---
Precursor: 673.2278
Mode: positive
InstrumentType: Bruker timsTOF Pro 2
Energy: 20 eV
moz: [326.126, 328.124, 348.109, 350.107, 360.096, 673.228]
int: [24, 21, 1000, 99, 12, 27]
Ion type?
[2M+Na]+
What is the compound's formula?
C15H20ClN3O3
